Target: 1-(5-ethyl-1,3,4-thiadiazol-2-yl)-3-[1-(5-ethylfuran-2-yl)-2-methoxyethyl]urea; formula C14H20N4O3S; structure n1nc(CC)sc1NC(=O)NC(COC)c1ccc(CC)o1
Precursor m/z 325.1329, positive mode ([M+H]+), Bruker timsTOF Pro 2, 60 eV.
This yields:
(75.0019, 473); (77.0389, 334); (85.0288, 333); (91.0547, 266); (113.0173, 421); (123.0816, 234); (130.0439, 1000); (156.0234, 450)
Collision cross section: 181.1
